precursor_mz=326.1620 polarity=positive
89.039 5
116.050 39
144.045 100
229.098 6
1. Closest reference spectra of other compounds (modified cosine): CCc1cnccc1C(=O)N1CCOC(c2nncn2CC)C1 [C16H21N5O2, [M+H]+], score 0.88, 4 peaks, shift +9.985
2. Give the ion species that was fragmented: [M+H]+
3. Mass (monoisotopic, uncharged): 325.1539
4. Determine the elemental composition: C17H19N5O2
5. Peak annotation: 229.098 C13H13N2O2+, 144.045 C9H6NO+, 116.050 C8H6N+
6. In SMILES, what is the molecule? CCn1cnnc1C1CN(C(=O)c2ccc(C#N)cc2C)CCO1
7. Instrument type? Bruker timsTOF Pro 2
8. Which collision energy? 40 eV
9. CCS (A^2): 177.0
